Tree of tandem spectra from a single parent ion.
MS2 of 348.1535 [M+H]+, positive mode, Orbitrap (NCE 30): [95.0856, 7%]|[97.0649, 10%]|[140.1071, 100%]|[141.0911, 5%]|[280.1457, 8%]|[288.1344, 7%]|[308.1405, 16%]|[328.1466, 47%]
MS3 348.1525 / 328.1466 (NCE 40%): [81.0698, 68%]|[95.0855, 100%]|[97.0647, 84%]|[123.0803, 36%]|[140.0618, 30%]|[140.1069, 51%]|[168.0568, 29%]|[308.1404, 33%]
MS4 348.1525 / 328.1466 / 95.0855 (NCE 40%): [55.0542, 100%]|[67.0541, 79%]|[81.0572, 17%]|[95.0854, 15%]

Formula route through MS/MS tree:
C15H21F3N3O3+, minus FH gives C15H20F2N3O3+, minus C8H9F2N3O3 gives C7H11+
formula	C15H20F3N3O3
smiles	n1c(C(F)(F)F)c(CC(=O)N2CCCC(CCC(=O)O)C2)cn1C
